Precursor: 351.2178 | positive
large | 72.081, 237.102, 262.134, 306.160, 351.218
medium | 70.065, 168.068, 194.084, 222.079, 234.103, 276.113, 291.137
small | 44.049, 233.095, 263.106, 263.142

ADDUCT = [M+H]+
FORMULA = C21H26N4O
FRAGMENTS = 306.160 C19H20N3O+; 262.134 C17H16N3+; 72.081 C4H10N+
NEUTRAL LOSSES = C2H7N (dimethylamine or ethylamine) to 306.160
SMILES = CCN(CCN(C)C)c1nc(-c2ccc(OC)cc2)nc2ccccc12
NAME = N-[2-(DIMETHYLAMINO)ETHYL]-N-ETHYL-2-(4-METHOXYPHENYL)QUINAZOLIN-4-AMINE
INSTRUMENT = Orbitrap ID-X, MSn scans merged into one pseudo-MS2
COLLISION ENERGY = stepped or merged NCE 20/30/40/60
